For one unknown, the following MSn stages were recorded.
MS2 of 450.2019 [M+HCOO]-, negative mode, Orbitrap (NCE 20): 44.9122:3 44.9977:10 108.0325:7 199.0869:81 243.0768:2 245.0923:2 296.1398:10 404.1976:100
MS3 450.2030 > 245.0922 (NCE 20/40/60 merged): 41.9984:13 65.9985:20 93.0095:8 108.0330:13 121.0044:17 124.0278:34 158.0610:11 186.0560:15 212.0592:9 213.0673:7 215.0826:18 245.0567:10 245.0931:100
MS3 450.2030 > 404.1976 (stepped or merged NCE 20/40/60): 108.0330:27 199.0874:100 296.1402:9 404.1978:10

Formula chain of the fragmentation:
C25H28N3O5- -(CH2O2)-> C24H26N3O3-
Formula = C24H27N3O3
Smiles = CC(C)(COCc1ccccc1)NC(=O)Nc1ccc(=O)n(Cc2ccccc2)c1
